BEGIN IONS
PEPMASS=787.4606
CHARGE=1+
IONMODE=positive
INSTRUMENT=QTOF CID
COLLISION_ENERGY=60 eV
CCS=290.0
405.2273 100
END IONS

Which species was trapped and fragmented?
[2M+Na]+
Mass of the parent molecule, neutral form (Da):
382.2369
Assigned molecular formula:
C22H30N4O2
